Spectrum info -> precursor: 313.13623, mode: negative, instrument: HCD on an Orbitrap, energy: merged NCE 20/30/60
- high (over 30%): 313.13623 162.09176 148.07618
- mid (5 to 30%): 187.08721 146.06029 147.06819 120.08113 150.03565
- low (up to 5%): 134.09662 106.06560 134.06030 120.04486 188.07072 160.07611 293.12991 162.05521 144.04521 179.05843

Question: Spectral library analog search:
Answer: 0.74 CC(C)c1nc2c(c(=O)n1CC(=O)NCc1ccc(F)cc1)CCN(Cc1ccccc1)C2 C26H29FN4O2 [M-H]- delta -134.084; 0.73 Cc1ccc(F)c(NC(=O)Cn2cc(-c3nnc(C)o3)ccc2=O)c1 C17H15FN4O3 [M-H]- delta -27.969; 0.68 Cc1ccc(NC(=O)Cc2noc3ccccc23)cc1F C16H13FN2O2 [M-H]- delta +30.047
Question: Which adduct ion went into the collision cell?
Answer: [M-H]-
Question: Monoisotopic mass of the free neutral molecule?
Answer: 314.1431
Question: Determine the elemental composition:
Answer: C18H19FN2O2
Question: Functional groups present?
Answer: amide, benzene ring, pyridine, aryl fluoride
Question: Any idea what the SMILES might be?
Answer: c1cccc(F)c1CNC(=O)COc1ccnc2c1CCCC2
